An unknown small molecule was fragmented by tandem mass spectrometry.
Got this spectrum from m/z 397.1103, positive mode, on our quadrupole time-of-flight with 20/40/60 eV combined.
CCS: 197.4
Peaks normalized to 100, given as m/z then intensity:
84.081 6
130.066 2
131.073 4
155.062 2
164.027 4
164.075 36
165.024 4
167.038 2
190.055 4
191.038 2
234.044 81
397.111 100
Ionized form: [M+H]+. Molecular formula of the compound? C17H21ClN4O3S. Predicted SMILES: O=S(C)(=O)CC1CCN(C(=O)Nc2cc(C)n(-c3cccc(Cl)c3)n2)C1.
